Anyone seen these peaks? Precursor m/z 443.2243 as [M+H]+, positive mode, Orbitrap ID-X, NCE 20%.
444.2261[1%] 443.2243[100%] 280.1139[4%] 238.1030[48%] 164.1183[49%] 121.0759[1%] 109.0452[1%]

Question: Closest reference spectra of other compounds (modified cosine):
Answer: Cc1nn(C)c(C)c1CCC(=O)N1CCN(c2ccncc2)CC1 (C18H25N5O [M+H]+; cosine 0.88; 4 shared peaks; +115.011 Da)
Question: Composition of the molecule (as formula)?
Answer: C27H27FN4O
Question: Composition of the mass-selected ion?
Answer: C27H28FN4O+
Question: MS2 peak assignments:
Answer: 280.1139 C18H15FNO+; 238.1030 C16H13FN+; 164.1183 C9H14N3+
Question: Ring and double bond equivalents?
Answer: 16
Question: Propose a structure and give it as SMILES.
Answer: O=C(CCc1cn(Cc2ccccc2F)c2ccccc12)N1CCN(c2ccccn2)CC1
Question: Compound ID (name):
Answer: 3-{1-[(2-FLUOROPHENYL)METHYL]-1H-INDOL-3-YL}-1-[4-(PYRIDIN-2-YL)PIPERAZIN-1-YL]PROPAN-1-ONE
